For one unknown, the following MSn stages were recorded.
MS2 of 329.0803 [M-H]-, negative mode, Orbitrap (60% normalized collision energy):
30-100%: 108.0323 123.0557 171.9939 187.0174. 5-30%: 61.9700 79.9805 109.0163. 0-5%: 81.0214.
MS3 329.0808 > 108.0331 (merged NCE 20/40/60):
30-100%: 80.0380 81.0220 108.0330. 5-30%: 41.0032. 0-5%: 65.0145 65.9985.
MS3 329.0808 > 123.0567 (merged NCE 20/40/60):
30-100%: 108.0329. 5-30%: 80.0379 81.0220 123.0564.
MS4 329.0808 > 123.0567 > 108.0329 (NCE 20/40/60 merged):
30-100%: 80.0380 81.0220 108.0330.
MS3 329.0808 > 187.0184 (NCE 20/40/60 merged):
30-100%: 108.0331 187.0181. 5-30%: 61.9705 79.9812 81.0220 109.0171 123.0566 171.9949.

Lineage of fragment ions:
C13H17N2O6S- -(C7H10O3)-> C6H7N2O3S-
- Which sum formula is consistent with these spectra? C13H18N2O6S
- Structure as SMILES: c1(S(=O)(=O)NCC2(C(=O)O)CCOCC2)cncc(OC)c1
